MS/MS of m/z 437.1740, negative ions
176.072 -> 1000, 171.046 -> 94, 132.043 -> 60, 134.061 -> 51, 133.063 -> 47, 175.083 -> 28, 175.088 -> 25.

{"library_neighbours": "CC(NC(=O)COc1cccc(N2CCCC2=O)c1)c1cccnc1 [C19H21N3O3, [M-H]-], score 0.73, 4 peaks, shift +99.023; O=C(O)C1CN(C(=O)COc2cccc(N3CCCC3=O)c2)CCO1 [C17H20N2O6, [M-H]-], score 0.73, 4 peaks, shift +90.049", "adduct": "[M+HCOO]-", "formula": "C23H24N2O4", "precursor_ion": "C24H25N2O6-", "smiles": "c1ccc(OCC(=O)NC(C)c2oc3ccccc3c2C)cc1N1CCCC1=O", "instrument": "Bruker timsTOF Pro 2", "collision_energy": "60 eV", "ccs": "199.6"}
